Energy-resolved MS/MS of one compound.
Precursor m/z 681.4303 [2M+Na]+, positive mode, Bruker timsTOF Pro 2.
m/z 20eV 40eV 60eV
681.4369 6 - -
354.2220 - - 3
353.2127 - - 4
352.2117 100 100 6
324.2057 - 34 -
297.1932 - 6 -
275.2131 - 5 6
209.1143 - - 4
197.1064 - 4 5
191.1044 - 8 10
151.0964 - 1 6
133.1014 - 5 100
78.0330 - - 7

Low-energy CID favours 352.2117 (C18H27N5NaO+), whereas high-energy CID favours 133.1014 (C10H13+).
FRAGMENTS: 352.2117 C18H27N5NaO+, 133.1014 C10H13+
FORMULA: C18H27N5O
SMILES: COC1CCCN(c2nnnn2Cc2c(C)cc(C)cc2C)CC1
